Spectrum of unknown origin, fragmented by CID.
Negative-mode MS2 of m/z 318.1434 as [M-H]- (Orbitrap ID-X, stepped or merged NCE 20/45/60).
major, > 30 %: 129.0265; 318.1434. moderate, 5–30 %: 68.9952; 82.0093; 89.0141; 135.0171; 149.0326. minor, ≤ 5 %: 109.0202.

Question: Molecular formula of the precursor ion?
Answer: C14H19F3N3O2-
Question: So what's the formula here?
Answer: C14H20F3N3O2
Question: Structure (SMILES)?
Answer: CC1(C)CC(NC(=O)Cn2ccc(C(F)(F)F)n2)C(C)(C)O1
